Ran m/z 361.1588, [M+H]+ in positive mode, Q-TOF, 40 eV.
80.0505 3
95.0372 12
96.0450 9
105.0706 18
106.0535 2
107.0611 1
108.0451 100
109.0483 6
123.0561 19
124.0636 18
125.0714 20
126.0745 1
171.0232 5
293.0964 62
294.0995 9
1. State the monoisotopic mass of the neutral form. 360.1508
2. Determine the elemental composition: C19H24N2O3S
3. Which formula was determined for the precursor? C19H25N2O3S+
4. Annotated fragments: 293.0964 C14H17N2O3S+; 125.0714 C6H9N2O+; 108.0451 C6H6NO+
5. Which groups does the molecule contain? sulfonamide; benzene ring; pyridine
6. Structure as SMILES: O=S(=O)(CCc1ccccc1)NCc1ccc(OC2CCCC2)nc1
7. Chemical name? N-{[6-(cyclopentyloxy)pyridin-3-yl]methyl}-2-phenylethane-1-sulfonamide
